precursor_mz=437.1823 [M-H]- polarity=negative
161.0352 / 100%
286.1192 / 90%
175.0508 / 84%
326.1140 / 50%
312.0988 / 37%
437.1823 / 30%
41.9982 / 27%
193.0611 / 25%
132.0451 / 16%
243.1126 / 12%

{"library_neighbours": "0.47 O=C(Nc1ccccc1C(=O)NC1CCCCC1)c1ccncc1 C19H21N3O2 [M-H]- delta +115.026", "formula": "C23H26N4O5", "rdbe": "13", "smiles": "O=C(CCn1c(=O)c2ccccc2n(CC(=O)NC2CCCC2)c1=O)NCc1ccco1", "instrument": "Orbitrap ID-X", "collision_energy": "NCE 20/30/60 merged"}
